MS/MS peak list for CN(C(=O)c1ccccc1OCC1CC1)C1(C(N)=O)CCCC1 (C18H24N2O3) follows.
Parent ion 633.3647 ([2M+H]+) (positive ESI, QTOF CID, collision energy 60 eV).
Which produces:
MZ | RA
----- | -----
121.029 | 38
131.086 | 8
133.029 | 28
147.081 | 24
175.076 | 100
218.119 | 5
272.165 | 15
300.159 | 8
